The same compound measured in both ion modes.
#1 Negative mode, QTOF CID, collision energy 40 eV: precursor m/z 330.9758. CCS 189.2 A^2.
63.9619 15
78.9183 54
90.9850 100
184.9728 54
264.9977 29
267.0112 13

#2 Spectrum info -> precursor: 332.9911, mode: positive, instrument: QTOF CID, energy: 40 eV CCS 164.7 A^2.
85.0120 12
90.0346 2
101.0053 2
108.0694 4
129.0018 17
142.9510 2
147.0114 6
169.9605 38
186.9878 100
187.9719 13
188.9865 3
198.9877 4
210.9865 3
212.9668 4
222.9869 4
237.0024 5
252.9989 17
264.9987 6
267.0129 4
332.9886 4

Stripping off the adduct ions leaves 331.9831 from 330.9758 as [M-H]-; 331.9838 from 332.9911 as [M+H]+.
Formula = C11H13BrN2O3S
Fragments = from the [M-H]- precursor, 264.9977 C11H10BrN2O-; 184.9728 C6H6BrN2-; 90.9850 C2H3O2S-; 78.9183 Br-; 63.9619 O2S-
Smiles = Cc1cc(NC(=O)C2CCS(=O)(=O)C2)ncc1Br
